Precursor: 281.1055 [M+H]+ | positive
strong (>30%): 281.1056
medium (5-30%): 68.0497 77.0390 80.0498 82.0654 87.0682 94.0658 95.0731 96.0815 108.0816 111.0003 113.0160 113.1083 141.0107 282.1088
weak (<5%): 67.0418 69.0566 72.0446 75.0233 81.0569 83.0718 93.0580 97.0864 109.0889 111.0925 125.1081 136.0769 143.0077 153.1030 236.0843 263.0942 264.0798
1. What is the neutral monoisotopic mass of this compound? 280.0979
2. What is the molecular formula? C14H17ClN2O2
3. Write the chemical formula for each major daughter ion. 96.0815 C6H10N+, 82.0654 C5H8N+, 68.0497 C4H6N+
4. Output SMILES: O=C(COc1ccccc1Cl)N1CCC2CNCC21
5. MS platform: Bruker timsTOF Pro 2
6. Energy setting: 20/40/60 eV combined
7. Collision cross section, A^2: 158.5
